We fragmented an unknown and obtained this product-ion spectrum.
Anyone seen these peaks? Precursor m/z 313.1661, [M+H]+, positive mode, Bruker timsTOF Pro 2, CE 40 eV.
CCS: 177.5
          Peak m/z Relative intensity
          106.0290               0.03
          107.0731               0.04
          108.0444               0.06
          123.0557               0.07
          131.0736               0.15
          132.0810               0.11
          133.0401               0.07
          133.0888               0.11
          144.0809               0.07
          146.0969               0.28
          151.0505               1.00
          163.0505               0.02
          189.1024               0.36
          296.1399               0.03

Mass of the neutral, [M+H]+ basis: 313.1661 - 1.0073 = 312.1588 Da
Even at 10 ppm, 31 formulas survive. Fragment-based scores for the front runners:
C9H22ClFN8O -0.3 ppm, 86%
C17H20N4O2 +0.6 ppm, 100%
C14H21FN4O3 -3.0 ppm, 100%
C15H25N2O3P -4.7 ppm, 99%
C16H25ClN2O2 -5.2 ppm, 77%
Coverage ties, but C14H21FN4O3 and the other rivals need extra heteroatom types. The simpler C17H20N4O2 is right (+0.6 ppm; RDBE 10).
Diagnostic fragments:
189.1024 C11H13N2O+, loss of C6H8N2O
151.0505 C7H7N2O2+, loss of C10H14N2
146.0969 C10H12N+, loss of C7H9N3O2
133.0888 C9H11N+, loss of C8H10N3O2
133.0401 C7H5N2O+, loss of C10H16N2O
132.0810 C9H10N+, loss of C8H11N3O2
131.0736 C9H9N+, loss of C8H12N3O2
Observed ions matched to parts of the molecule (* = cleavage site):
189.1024 *C(=O)N1CCCC1c1cccc(C)n1
151.0505 *C(=O)c1cc(C(N)=O)cn1C
146.0969 *CCCC(*)c1cccc(C)n1
133.0888 *CCC(*)c1cccc(C)n1
Assigned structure Cc1cccc(C2CCCN2C(=O)c2cc(C(N)=O)cn2C)n1; molecular formula C17H20N4O2.
